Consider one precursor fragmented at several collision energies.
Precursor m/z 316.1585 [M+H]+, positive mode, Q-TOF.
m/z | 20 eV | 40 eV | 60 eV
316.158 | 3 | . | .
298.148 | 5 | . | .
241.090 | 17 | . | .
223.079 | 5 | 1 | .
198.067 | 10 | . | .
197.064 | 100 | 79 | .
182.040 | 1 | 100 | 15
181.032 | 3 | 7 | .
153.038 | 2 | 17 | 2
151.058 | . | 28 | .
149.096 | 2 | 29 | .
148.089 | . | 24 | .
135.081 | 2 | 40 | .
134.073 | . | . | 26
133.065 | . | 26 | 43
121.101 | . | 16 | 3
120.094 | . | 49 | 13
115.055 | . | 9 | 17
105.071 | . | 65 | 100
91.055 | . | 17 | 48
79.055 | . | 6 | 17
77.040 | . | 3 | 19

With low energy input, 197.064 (C10H13O2S+) is the prominent product ion; with high energy input, 105.071 (C8H9+) is.
fragments	241.090 C12H17O3S+, 197.064 C10H13O2S+, 182.040 C9H10O2S+, 153.038 C8H9OS+, 151.058 C9H11S+, 149.096 C10H13O+, 148.089 C10H12O+, 135.081 C9H11O+
formula	C15H25NO4S
smiles	O=S(=O)(NCC(C)O)c1cc(C(C)C)c(C)cc1OCC
name	2-ethoxy-N-(2-hydroxypropyl)-4-methyl-5-(propan-2-yl)benzene-1-sulfonamide
